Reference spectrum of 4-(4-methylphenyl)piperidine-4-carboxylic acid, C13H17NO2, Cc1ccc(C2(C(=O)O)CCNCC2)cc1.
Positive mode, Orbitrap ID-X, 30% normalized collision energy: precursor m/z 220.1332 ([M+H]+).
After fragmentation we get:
#Ion m/z	RelativeIntensity	ion
174.1276	1000	C12H16N+
56.0492	884	C3H6N+
42.0337	239	C2H4N+
145.1010	206	C11H13+
220.1332	166	C13H18NO2+
105.0696	63	C8H9+
119.0853	36	C9H11+
147.1166	25	C11H15+
